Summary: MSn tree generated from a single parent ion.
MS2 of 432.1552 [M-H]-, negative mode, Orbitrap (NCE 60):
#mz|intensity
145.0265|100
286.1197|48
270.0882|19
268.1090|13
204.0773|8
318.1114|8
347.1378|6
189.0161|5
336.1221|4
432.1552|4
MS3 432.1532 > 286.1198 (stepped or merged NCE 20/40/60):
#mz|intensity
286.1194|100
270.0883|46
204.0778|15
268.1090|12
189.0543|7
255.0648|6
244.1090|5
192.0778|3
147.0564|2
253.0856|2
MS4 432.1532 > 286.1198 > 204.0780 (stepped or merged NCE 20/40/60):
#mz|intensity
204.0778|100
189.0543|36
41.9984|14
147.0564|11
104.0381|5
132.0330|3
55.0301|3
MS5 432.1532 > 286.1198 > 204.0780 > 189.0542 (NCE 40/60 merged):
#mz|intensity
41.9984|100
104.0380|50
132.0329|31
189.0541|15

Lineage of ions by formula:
C22H21F3N3O3- -(C7H5F3)-> C15H16N3O3- -(C5H6O)-> C10H10N3O2- -(CH3)-> C9H7N3O2-
{"formula": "C22H22F3N3O3", "smiles": "c1(=O)n(C)c2c(c(=O)n1C)C(c1ccc(C(F)(F)F)cc1)C1=C(CC(C)(C)CC1=O)N2"}
